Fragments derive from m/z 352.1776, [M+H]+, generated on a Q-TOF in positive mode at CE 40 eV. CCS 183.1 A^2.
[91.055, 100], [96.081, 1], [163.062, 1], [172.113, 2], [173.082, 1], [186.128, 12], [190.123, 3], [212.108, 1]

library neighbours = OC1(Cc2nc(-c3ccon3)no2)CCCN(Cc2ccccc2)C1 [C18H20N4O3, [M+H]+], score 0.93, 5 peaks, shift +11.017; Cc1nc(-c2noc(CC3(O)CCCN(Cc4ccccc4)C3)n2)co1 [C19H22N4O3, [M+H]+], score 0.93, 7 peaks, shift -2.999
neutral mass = 351.1695
candidate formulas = C19H21N5O2 (+2.3 ppm), C16H25ClF3N3 (+4.0 ppm), C11H25N7O4S (+4.1 ppm), C14H19F2N9 (-8.0 ppm); 40 CHNOPSFCl formulas within 10 ppm
formula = C19H21N5O2
fragments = 186.128 C13H16N+; 91.055 C7H7+
smiles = OC1(Cc2nc(-c3ccncn3)no2)CCCN(Cc2ccccc2)C1
